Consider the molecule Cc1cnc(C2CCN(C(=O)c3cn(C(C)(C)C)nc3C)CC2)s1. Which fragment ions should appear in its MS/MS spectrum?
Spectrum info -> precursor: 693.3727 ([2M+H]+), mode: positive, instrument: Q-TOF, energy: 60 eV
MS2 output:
   Ion m/z I(rel) (%)        Ion
================================
   291.128          9 C14H19N4OS+
   209.075         12 C10H13N2OS+
   183.095         12  C9H15N2S+
   165.103         93  C9H13N2O+
   109.040        100   C5H5N2O+
Collision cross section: 276.1
